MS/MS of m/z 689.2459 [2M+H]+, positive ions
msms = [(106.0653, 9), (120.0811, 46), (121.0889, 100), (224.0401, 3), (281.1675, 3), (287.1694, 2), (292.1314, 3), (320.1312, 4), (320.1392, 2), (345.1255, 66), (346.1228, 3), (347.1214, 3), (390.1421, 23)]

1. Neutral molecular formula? C18H20N2O3S
2. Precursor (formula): C36H41N4O6S2+
3. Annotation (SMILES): Cc1ccc(NS(=O)(=O)c2ccc(NC(=O)C3CC3)cc2)c(C)c1
4. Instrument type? Bruker timsTOF Pro 2
5. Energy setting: stepped 20/40/60 eV
6. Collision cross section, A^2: 259.7
